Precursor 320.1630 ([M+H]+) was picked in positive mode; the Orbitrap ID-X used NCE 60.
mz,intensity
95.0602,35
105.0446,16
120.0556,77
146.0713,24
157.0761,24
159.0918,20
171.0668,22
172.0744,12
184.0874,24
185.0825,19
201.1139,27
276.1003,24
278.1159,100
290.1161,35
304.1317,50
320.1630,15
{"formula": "C17H17N7", "smiles": "c1(CC2CC2)nc(N)ncc1-c1ccnc(Nc2ccncc2)n1", "name": "Pik-iii"}
